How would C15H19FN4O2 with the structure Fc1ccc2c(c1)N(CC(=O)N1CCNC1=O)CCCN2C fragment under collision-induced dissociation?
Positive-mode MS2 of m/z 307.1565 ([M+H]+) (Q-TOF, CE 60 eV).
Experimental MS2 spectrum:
strong (>30%): 151.067 [C8H8FN2+] 165.083 [C9H10FN2+]
medium (5-30%): 150.061 [C8H7FN2+] 124.056 [C7H7FN+] 148.057 [C9H7FN+] 177.083 [C10H10FN2+] 162.072 [C10H9FN+] 163.068 [C9H8FN2+] 149.053 [C8H6FN2+] 110.041 [C6H5FN+] 164.075 [C9H9FN2+]
weak (<5%): 137.053 [C7H6FN2+] 127.051 [C5H7N2O2+] 173.072 180.106 [C10H13FN2+] 136.056 [C8H7FN+]
CCS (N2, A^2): 169.8
